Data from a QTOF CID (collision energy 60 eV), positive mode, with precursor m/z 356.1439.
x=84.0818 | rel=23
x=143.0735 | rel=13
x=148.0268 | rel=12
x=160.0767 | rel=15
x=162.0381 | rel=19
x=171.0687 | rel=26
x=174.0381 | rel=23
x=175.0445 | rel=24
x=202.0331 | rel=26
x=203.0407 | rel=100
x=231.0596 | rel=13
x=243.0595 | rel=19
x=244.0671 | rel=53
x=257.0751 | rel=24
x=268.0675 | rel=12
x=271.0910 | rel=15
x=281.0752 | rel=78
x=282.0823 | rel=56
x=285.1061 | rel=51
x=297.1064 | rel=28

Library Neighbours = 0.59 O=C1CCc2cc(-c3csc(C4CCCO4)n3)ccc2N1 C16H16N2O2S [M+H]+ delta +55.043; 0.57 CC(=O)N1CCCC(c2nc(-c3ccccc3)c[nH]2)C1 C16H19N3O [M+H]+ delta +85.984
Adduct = [M+H]+
Formula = C19H21N3O2S
Fragments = 297.1064 C17H17N2OS+; 285.1061 C16H17N2OS+; 282.0823 C16H14N2OS+; 281.0752 C16H13N2OS+; 244.0671 C13H12N2OS+
Diagnostic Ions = 84.0818 = tetrahydropyridinium (piperidine type)
Smiles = CC(=O)N1CCCC(c2nc(-c3ccc4c(c3)CCC(=O)N4)cs2)C1
